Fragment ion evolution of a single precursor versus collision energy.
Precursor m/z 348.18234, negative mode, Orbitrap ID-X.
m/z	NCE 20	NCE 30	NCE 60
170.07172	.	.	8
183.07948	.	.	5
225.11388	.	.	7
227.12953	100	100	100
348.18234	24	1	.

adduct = [M-H]-
formula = C20H23N5O
smiles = Cc1cc(C(=O)N2CCC(c3nc(-c4ccccc4)n[nH]3)CC2)c(C)[nH]1
